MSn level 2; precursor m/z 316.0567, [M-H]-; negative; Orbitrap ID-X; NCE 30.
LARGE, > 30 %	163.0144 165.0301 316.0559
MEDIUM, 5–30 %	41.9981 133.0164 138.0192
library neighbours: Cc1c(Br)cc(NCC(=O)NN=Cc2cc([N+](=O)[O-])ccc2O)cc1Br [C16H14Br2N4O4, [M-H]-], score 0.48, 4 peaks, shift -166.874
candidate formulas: C11H15ClF3NO4 (-0.6 ppm), C14H11N3O6 (-2.6 ppm), C10H13ClFN7S (+4.4 ppm), C12H11ClF3N5 (-4.8 ppm); 28 CHNOPSFCl formulas within 5 ppm
formula: C14H11N3O6
precursor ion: C14H10N3O6-
name: Neuraminidase-IN-1
smiles: O=C(NN=Cc1ccc(O)c([N+](=O)[O-])c1)c1cc(O)cc(O)c1
